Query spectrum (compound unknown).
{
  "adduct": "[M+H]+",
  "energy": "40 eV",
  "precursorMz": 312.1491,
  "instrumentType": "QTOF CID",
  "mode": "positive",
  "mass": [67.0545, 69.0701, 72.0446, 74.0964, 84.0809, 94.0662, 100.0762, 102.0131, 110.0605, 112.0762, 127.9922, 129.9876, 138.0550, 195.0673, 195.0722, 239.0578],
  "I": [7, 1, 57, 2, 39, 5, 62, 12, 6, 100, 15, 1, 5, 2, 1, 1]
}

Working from [M+H]+: M = 312.1491 - 1.0073 = 311.1418 Da.
Candidates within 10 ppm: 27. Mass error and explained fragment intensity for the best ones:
C13H21N5O2S +0.7 ppm, 99%
C8H22ClN9S +3.5 ppm, 99%
C13H18FN5O3 +7.9 ppm, 99%
Spectrum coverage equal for C13H21N5O2S and C8H22ClN9S. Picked C13H21N5O2S, +0.7 ppm, RDBE 6.
How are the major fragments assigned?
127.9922 C3H2N3OS+, loss of C10H20N2O
112.0762 C6H10NO+, loss of C7H12N4OS
100.0762 C5H10NO+, loss of C8H12N4OS
84.0809 C5H10N+, loss of C8H12N4O2S; tetrahydropyridinium (piperidine type)
72.0446 C3H6NO+, loss of C10H16N4OS
Final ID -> C1CN(C(=O)N(CC)CC)CCC1C(=O)Nc1nncs1 | C13H21N5O2S
